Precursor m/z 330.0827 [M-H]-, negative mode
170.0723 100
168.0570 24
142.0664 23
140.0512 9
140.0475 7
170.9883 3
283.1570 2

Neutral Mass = 331.0903
Formula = C15H14FN5OS
Fragments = 170.0723 C10H8N3-; 168.0570 C10H6N3-; 142.0664 C10H8N-
Smiles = O=C(NCc1nccs1)Nc1ccnn1Cc1ccccc1F
Name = 3-{1-[(2-fluorophenyl)methyl]-1H-pyrazol-5-yl}-1-[(1,3-thiazol-2-yl)methyl]urea
Instrument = Bruker timsTOF Pro 2
Collision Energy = 40 eV
Ccs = 196.3
